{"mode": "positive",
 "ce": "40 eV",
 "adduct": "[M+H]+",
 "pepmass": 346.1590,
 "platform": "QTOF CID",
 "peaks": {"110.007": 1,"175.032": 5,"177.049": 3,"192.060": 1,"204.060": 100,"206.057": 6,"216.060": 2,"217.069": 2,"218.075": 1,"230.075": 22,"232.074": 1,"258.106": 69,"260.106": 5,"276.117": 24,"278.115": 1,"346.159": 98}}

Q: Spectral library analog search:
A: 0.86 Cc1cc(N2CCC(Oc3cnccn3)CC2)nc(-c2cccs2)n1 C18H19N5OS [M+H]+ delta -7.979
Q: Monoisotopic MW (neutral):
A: 345.1511
Q: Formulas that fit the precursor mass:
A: C12H29Cl2N5S (-1.0 ppm), C18H23N3O2S (+1.8 ppm), C15H27ClF3NS (+3.6 ppm), C11H23F3N5O2P (-7.0 ppm); 57 CHNOPSFCl formulas within 10 ppm
Q: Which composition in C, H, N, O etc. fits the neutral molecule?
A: C18H23N3O2S
Q: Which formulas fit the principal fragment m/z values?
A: 276.117 C14H18N3OS+; 258.106 C14H16N3S+; 230.075 C12H12N3S+; 204.060 C10H10N3S+; 175.032 C9H7N2S+
Q: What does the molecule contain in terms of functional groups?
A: piperidine; thiophene; pyrimidine
Q: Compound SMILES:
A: Cc1cc(N2CCC(OC3CCOC3)CC2)nc(-c2cccs2)n1
